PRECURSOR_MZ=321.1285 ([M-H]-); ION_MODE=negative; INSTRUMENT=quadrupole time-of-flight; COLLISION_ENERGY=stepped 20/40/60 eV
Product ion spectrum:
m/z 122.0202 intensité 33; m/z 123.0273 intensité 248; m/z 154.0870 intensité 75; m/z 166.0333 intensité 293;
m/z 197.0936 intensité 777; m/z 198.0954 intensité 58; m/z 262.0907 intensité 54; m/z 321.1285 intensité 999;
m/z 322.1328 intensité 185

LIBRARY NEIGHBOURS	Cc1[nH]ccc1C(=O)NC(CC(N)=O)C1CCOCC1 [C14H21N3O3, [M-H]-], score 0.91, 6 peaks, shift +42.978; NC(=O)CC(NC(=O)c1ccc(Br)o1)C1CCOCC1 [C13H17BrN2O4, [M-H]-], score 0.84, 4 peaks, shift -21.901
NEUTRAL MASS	322.1351
FORMULA	C16H22N2O3S
FRAGMENTS	197.0936 C9H13N2O3-; 166.0333 C8H8NOS-; 123.0273 C7H7S-
SMILES	NC(=O)CC(NC(=O)c1sccc1C1CC1)C1CCOCC1
